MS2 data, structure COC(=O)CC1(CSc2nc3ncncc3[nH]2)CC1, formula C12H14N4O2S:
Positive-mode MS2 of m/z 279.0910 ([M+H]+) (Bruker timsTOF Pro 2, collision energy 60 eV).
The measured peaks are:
strong, 30-100%: 99.002,126.012,153.023 [C5H5N4S+]
medium, 5-30%: 85.065 [C5H9O+],94.041,95.049 [C6H7O+],108.986,135.997 [C5H2N3S+]
weak, 0-5%: 68.038,71.991,125.005 [C6H5OS+],152.016
Ion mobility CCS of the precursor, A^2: 162.6
